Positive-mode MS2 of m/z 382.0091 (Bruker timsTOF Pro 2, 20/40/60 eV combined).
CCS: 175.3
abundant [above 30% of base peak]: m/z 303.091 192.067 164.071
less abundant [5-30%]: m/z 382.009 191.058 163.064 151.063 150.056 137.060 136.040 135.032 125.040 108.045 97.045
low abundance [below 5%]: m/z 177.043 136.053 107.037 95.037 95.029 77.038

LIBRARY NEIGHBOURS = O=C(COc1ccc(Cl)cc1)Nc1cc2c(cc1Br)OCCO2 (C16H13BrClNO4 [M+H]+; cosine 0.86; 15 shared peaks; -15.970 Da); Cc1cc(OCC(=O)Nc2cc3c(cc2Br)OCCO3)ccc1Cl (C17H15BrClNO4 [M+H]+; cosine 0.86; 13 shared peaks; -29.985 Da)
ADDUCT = [M+H]+
FORMULA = C16H13BrFNO4
DIAGNOSTIC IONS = 77.038 = phenyl
GROUPS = amide, benzene ring, aryl fluoride, aryl bromide
NAME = N-(7-bromo-2,3-dihydro-1,4-benzodioxin-6-yl)-2-(2-fluorophenoxy)acetamide
SMILES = O=C(COc1ccccc1F)Nc1cc2c(cc1Br)OCCO2
